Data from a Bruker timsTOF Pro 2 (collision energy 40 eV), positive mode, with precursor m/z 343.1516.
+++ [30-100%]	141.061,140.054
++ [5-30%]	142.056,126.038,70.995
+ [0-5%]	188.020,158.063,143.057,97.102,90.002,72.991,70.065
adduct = [M+H]+
neutral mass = 342.1436
candidate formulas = C14H27ClO7 (-0.6 ppm), C16H26N2O2S2 (+2.2 ppm), C11H24F2N6S2 (-8.4 ppm), C13H28Cl2N4S (+9.2 ppm), C14H28Cl2N2O3 (-9.9 ppm); 61 CHNOPSFCl formulas within 10 ppm
formula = C16H26N2O2S2
precursor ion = C16H27N2O2S2+
smiles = CC1CCC(NC(=O)CS(=O)Cc2csc(C(C)C)n2)CC1
